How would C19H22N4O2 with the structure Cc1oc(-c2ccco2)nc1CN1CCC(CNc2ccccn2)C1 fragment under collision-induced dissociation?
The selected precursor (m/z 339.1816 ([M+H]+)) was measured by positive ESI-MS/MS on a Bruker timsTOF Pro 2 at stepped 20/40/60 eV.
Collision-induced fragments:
- abundant (>30%): 94.0289,162.0557,339.1823
- less abundant (5-30%): 69.0335,178.1346
- low abundance (<5%): 84.0807,95.0604,107.0602,161.1076,245.1291
